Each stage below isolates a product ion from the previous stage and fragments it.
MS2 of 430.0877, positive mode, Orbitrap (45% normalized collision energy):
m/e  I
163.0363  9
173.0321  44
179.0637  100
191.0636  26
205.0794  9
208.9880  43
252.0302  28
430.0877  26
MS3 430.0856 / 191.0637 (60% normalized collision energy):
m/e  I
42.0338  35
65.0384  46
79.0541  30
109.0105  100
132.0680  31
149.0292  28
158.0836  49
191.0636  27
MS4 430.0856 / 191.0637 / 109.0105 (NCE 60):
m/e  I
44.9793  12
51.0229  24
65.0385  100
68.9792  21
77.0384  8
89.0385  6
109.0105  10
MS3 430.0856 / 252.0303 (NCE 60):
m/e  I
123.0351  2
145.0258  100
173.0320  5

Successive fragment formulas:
C18H19F3N3O2S2+, minus C8H8F3NO2S gives C10H11N2S+
C18H19F3N3O2S2+, minus C9H10N2S gives C9H9F3NO2S+
- Adduct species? [M+H]+
- Give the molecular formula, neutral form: C18H18F3N3O2S2
- Proposed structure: Cc1nn(CCNS(=O)(=O)c2cccc(C(F)(F)F)c2)c(C)c1-c1ccsc1
